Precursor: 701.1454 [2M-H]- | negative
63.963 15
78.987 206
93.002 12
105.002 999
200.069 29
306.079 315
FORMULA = C14H16F3NO4S
FRAGMENTS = 105.002 C3H5O2S-; 78.987 CH3O2S-
GROUPS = carboxylic acid, sulfone, tertiary amine, benzene ring, trifluoromethyl
SMILES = O=C(O)CS(=O)(=O)CCN1CCc2ccc(C(F)(F)F)cc2C1
NAME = 2-{2-[7-(trifluoromethyl)-1,2,3,4-tetrahydroisoquinolin-2-yl]ethanesulfonyl}acetic acid
INSTRUMENT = Bruker timsTOF Pro 2
COLLISION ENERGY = 40 eV
CCS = 243.5
